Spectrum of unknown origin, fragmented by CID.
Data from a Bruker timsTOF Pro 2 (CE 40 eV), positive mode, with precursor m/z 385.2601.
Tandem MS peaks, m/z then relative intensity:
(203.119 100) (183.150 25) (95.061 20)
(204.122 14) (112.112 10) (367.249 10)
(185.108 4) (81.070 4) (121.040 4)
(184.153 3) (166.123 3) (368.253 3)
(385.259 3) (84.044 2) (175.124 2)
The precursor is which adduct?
[M+H]+
Molecular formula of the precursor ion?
C22H33N4O2+
For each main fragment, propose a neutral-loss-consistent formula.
367.249 C22H31N4O+; 203.119 C12H15N2O+; 183.150 C10H19N2O+; 112.112 C7H14N+; 95.061 C5H7N2+
Determine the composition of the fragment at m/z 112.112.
C7H14N+
Losses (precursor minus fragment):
H2O (water) to 367.249
Give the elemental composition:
C22H32N4O2
Degree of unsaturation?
9
Annotated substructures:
amide; lactam; aniline nitrogen; pyridine
Write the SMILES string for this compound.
O=C(NC1CCN(C2CCCCC2)C1=O)C1CCC(Nc2ccccn2)CC1
